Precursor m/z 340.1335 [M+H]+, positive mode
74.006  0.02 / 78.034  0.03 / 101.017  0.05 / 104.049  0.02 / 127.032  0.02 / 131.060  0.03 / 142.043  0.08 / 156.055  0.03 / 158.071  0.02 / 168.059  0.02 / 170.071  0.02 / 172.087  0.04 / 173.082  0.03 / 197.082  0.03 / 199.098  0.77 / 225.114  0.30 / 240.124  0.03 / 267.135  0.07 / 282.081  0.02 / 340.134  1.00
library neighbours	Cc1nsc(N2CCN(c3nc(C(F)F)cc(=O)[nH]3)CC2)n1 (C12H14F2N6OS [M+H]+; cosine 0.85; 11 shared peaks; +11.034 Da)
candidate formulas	C16H17N7S (-1.2 ppm), C10H16F3N7O3 (-1.3 ppm), C17H23Cl2N3 (-2.0 ppm), C11H21N3O9 (-4.6 ppm), C18H17F4NO (+4.7 ppm); 30 CHNOPSFCl formulas within 5 ppm
formula	C16H17N7S
fragments	225.114 C13H13N4+; 199.098 C11H11N4+; 142.043 C5H8N3S+
smiles	c1cc(N2CCN(c3nc(C)ns3)CC2)nnc1-c1cccnc1
instrument	Orbitrap ID-X
collision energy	stepped or merged NCE 20/45/60
